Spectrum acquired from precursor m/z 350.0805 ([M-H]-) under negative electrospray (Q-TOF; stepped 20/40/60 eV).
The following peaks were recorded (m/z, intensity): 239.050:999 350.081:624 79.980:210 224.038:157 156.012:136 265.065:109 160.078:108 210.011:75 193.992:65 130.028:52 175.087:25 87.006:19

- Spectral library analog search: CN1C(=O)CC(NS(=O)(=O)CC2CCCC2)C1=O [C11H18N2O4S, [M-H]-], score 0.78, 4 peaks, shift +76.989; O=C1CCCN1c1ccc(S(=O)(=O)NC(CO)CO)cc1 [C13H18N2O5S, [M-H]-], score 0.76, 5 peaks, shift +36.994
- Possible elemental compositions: C9H22ClN3O7S (+3.1 ppm), C15H17N3O5S (-3.2 ppm), C10H16Cl2FN9 (-3.4 ppm); 99 CHNOPSFCl formulas within 10 ppm
- Which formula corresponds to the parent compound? C15H17N3O5S
- Proposed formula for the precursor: C15H16N3O5S-
- What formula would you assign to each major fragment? 239.050 C10H11N2O3S-, 224.038 C10H10NO3S-, 79.980 H2NO2S-
- Unsaturation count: 9
- Substructures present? amide; imide; sulfonamide; benzene ring
- Please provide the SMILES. c1ccc(C(=O)NC2CC2)cc1S(=O)(=O)NC1CC(=O)N(C)C1=O
